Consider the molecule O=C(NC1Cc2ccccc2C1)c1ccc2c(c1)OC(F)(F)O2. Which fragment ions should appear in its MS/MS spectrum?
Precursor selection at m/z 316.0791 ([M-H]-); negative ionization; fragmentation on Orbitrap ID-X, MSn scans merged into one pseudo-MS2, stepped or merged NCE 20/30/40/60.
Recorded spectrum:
TALL (above 30% of base peak): 41.998 [CNO-]	65.003 [C4HO-]	91.019 [C6H3O-]	134.025 [C7H4NO2-]	250.086 [C16H12NO2-]	316.078 [C17H12F2NO3-] | MEDIUM (5-30%): 41.003 [C2HO-]	63.024 [C5H3-]	157.010 [C7H3F2O2-]	200.016 [C8H4F2NO3-] | SHORT (below 5%): 62.988 [CFO2-]	93.014 [C6H2F-]	207.081 [C15H11O-]
